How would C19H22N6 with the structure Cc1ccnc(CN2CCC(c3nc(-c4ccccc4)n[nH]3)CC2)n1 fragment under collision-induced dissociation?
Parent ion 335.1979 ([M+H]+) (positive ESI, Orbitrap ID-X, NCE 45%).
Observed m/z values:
335.198 49
333.183 31
241.145 100
212.119 31
198.103 69
188.118 91
96.081 49
70.065 24
